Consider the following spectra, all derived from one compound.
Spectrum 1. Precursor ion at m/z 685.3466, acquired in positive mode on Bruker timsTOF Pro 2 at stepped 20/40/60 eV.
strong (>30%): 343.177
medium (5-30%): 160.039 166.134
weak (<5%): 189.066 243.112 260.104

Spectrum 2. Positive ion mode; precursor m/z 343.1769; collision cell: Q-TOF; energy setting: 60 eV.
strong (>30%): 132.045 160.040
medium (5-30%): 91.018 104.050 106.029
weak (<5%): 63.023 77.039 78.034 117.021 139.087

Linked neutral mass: 342.1697 from 685.3466 as [2M+H]+, 342.1696 from 343.1769 as [M+H]+
Neutral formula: C18H22N4O3. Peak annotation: from the [2M+H]+ precursor, 343.177 C18H23N4O3+; 243.112 C14H15N2O2+; 189.066 C10H9N2O2+; 166.134 C9H16N3+; 160.039 C9H6NO2+. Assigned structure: Cc1nc2c(C(=O)N3CCC(N4CCCNC4=O)CC3)cccc2o1.
